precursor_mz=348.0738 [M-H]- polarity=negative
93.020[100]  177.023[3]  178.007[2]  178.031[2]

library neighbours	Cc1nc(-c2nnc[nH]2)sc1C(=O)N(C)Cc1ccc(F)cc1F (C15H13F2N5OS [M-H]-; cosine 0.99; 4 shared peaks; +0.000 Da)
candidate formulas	C15H13F2N5OS (+0.5 ppm), C9H13ClFN9O3 (-0.9 ppm), C8H18F2N5O4PS (+7.3 ppm), C9H22Cl2N5O3P (-7.6 ppm), C13H23Cl2F2NOS (-9.9 ppm); 96 CHNOPSFCl formulas within 10 ppm
formula	C15H13F2N5OS
smiles	Cc1nc(-c2nnc[nH]2)sc1C(=O)N(C)Cc1ccc(F)c(F)c1
instrument	Bruker timsTOF Pro 2
collision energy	60 eV
ccs	185.1
